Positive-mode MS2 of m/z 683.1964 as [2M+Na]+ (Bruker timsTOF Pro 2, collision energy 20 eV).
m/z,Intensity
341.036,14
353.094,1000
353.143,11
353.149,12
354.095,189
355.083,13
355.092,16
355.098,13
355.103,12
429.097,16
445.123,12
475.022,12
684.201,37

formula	C17H18N2O3S
